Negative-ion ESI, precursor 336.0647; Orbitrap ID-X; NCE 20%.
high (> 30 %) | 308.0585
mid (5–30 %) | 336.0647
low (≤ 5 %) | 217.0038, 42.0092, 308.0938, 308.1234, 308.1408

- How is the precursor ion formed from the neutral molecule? [M-H]-
- Formulas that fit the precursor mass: C20H10F3NO (+1.6 ppm), C17H12ClN5O (-3.1 ppm), C11H17Cl2F4N3 (-4.7 ppm); 47 CHNOPSFCl formulas within 5 ppm
- State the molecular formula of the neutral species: C17H12ClN5O
- Structure, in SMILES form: Cc1ccc(-n2nnnc2C(C#N)C(=O)c2cccc(Cl)c2)cc1
